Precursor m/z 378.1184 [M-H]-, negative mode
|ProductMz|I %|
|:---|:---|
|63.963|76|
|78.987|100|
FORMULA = C19H22FNO4S
FRAGMENTS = 78.987 CH3O2S-; 63.963 O2S-
SMILES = C1CCC(C(NC(=O)c2ccc(CS(C)(=O)=O)o2)c2ccccc2F)C1
NAME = N-[cyclopentyl(2-fluorophenyl)methyl]-5-(methanesulfonylmethyl)furan-2-carboxamide
INSTRUMENT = Bruker timsTOF Pro 2
COLLISION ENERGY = 60 eV
CCS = 192.7
